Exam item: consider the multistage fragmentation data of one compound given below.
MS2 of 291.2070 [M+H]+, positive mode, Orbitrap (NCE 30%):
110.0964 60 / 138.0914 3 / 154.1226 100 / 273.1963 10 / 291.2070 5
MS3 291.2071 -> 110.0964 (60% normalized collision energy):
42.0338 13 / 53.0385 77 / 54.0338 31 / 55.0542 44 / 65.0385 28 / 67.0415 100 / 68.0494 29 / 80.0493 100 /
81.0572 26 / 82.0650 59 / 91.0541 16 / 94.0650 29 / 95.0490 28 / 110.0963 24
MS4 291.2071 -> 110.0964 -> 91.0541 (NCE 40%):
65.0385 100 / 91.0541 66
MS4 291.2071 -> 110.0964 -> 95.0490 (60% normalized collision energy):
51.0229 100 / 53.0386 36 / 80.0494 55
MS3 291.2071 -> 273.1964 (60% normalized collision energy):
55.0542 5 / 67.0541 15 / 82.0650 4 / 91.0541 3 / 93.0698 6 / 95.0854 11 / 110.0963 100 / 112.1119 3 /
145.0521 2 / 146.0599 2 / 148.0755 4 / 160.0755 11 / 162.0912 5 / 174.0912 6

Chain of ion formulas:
C17H27N2O2+ -(C10H15NO2)-> C7H12N+ -(H5N)-> C7H7+
C17H27N2O2+ -(H2O)-> C17H25N2O+
Formula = C17H26N2O2
Smiles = CCc1ccc(O)c(NC(=O)CC(C)C2CCCNC2)c1
Name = N-(5-ethyl-2-hydroxyphenyl)-3-(piperidin-3-yl)butanamide
